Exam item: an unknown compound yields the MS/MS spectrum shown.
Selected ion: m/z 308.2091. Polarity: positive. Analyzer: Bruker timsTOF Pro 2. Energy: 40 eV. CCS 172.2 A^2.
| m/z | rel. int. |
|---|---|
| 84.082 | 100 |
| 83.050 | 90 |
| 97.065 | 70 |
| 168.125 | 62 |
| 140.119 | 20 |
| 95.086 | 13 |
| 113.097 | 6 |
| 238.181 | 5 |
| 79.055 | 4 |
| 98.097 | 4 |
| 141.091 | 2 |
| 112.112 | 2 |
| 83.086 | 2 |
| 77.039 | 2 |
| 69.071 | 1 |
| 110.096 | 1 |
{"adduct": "[M+H]+", "formula": "C15H25N5O2", "smiles": "C(c1nn[nH]n1)C1CCCCN1C(=O)C(C)C1CCOCC1"}
